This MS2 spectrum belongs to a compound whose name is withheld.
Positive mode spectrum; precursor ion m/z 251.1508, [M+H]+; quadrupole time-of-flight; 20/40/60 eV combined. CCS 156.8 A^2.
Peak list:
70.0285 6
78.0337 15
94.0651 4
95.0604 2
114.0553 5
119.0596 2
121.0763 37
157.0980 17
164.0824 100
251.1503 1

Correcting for [M+H]+, the parent compound comes out at 251.1508 - 1.0073 = 250.1435 Da.
Within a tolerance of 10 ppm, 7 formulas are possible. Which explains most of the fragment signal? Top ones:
C12H18N4O2 +2.2 ppm, 100%
C10H23N2O3P -4.4 ppm, 68%
C7H19ClN8 +5.6 ppm, 57%
C12H18N4O2 (+2.2 ppm, RDBE 6) gives the best fit to the product ions.
Fragment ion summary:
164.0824 C8H10N3O+, loss of morpholine (C4H9NO)
157.0980 C7H13N2O2+, loss of C5H6N2
121.0763 C7H9N2+, loss of C5H10N2O2
78.0337 C5H4N+, loss of C7H15N3O2
70.0285 C3H4NO+, loss of C9H15N3O
Here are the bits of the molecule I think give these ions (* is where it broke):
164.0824 *C(=O)NCCNc1ccccn1
157.0980 *CCNC(=O)N1CCOCC1
121.0763 *CCNc1ccccn1
78.0337 *c1ccccn1
The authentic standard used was N-{2-[(pyridin-2-yl)amino]ethyl}morpholine-4-carboxamide, C12H18N4O2, SMILES O=C(NCCNc1ccccn1)N1CCOCC1.
